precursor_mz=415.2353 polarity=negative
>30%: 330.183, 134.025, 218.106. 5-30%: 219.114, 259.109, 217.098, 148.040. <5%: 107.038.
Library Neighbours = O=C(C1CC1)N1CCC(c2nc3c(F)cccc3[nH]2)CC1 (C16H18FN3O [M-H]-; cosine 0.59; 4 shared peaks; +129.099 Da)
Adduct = [M-H]-
Formula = C22H32N4O4
Fragments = 330.183 C18H24N3O3-, 218.106 C12H14N2O2-, 134.025 C7H4NO2-
Smiles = CC(C)NC(=O)N1CCCC(C(=O)Nc2cccc(OCC(=O)N3CCCC3)c2)C1
Instrument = Bruker timsTOF Pro 2
Collision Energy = 40 eV
Ccs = 201.8
